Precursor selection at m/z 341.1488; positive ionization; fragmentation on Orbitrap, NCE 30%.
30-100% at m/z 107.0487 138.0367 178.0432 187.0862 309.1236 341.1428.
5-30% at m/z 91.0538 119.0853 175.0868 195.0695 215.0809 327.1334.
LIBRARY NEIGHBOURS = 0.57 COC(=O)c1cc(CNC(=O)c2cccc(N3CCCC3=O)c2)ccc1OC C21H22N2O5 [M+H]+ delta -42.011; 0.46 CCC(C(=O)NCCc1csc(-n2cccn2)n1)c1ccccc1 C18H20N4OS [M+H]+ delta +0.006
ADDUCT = [M+H]+
CANDIDATE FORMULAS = C7H20F4N8OS (-0.5 ppm), C19H20N2O4 (-2.3 ppm), C10H19F3N8S (+2.9 ppm); 31 CHNOPSFCl formulas within 5 ppm
FORMULA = C19H20N2O4
PRECURSOR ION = C19H21N2O4+
DIAGNOSTIC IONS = 91.0538 = benzyl/tropylium
GROUPS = amide; methoxy; carbamate; benzene ring
SMILES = COC(=O)N1CCc2ccc(NC(=O)COc3ccccc3)cc2C1
